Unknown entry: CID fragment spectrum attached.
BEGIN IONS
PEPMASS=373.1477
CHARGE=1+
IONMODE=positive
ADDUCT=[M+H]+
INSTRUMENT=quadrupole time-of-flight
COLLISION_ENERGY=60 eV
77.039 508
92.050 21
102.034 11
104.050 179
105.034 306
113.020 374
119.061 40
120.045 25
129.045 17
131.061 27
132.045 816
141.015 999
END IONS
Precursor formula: C19H19F2N4O2+
Which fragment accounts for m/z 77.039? C6H5+
What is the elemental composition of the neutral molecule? C19H18F2N4O2
In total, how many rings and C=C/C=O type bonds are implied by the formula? 12
Groups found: amide; aniline nitrogen; benzene ring; aryl fluoride
Deduced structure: CC(C)NC(=O)c1ccccc1NCc1noc(-c2ccc(F)cc2F)n1
Compound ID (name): 2-({[5-(2,4-difluorophenyl)-1,2,4-oxadiazol-3-yl]methyl}amino)-N-(propan-2-yl)benzamide
